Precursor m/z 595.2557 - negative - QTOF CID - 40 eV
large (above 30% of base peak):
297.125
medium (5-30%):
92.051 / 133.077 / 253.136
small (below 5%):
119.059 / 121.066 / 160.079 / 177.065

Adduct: [2M-H]-
Formula: C17H18N2O3
Precursor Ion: C34H35N4O6-
Smiles: Cc1ccc2c(c1)CN(Cc1ncccc1C(=O)O)CCO2
